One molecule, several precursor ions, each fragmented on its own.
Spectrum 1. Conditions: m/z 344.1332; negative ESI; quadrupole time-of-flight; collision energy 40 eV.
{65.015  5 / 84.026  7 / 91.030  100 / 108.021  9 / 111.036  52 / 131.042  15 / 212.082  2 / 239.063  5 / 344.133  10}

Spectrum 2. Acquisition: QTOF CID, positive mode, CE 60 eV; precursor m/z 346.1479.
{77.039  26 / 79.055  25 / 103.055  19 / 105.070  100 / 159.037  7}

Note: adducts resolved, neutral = 345.1405 from 344.1332 as [M-H]-; 345.1406 from 346.1479 as [M+H]+.
1. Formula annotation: C17H17F2N5O
2. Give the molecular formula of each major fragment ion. from the [M-H]- precursor, 131.042 C5H5F2N2-, 111.036 C5H4FN2-, 108.021 C4H2N3O-, 91.030 C5H3N2-, 65.015 C3HN2-
3. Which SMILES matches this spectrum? Cc1ccc(Cn2nccc2NC(=O)c2ccn(CC(F)F)n2)cc1
